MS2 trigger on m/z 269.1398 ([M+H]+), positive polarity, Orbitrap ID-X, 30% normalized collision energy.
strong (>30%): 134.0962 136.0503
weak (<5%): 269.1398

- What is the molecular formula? C15H16N4O
- Main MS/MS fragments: 136.0503 C6H6N3O+, 134.0962 C9H12N+
- Please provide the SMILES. Cc1ccc2c(c1)CCN2C(=O)Nc1cnc(C)nc1
